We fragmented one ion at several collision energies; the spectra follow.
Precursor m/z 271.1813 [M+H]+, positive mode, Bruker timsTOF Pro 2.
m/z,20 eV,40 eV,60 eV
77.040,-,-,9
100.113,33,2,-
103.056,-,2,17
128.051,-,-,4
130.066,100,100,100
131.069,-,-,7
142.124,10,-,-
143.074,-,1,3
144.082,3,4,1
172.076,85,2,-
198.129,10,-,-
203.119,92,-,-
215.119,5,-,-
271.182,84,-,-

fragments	203.119 C12H15N2O+; 172.076 C11H10NO+; 130.066 C9H8N+; 100.113 C6H14N+
formula	C17H22N2O
name	N-(1-cyclopropylethyl)-3-(1H-indol-5-yl)-N-methylpropanamide
smiles	CC(C1CC1)N(C)C(=O)CCc1ccc2[nH]ccc2c1
